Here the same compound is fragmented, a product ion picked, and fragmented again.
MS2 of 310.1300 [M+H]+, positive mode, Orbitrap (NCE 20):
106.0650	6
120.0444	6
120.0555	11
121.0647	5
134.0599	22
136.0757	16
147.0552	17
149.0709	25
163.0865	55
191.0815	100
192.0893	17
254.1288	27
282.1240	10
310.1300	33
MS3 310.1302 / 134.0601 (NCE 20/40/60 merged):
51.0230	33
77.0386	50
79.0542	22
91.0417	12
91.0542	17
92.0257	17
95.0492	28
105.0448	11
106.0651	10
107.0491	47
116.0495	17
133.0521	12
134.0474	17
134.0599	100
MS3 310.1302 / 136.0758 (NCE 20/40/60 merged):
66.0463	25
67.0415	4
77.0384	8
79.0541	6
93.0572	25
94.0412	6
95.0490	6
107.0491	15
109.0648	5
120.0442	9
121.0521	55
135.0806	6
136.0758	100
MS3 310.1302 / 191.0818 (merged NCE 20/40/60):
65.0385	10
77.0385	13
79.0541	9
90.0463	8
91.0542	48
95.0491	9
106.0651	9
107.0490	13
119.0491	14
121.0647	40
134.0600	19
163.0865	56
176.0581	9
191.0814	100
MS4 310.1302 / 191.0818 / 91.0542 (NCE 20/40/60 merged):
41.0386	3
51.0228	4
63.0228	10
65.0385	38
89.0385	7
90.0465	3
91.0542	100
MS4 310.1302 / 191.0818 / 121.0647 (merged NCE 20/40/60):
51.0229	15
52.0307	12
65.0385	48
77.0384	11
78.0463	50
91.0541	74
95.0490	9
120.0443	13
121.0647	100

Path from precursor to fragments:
C16H16N5O2+, minus C8H8N4O gives C8H8NO+
C16H16N5O2+, minus C8H6N4O gives C8H10NO+
C16H16N5O2+, minus C6H5N3 gives C10H11N2O2+, minus C3H4N2O2 gives C7H7+
{"formula": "C16H15N5O2", "smiles": "COc1ccccc1C=NNC(=O)Cn1nc2ccccc2n1", "name": "2-(2H-benzotriazol-2-yl)-N'-[(E)-(2-methoxyphenyl)methylidene]acetohydrazide"}
